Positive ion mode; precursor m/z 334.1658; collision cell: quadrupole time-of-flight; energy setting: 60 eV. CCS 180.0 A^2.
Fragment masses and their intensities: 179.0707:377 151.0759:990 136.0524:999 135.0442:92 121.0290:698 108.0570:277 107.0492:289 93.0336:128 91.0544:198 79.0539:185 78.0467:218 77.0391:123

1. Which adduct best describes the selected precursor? [M+H]+
2. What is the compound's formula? C18H23NO5
3. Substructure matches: carboxylic acid, amide, methoxy, benzene ring, pyrrolidine
4. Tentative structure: c1(C)cc(OC)c(OC)cc1C(=O)N1CC2CCCC2(C(=O)O)C1
5. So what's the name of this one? (3aS,6aR)-2-(4,5-dimethoxy-2-methylbenzoyl)-octahydrocyclopenta[c]pyrrole-3a-carboxylic acid
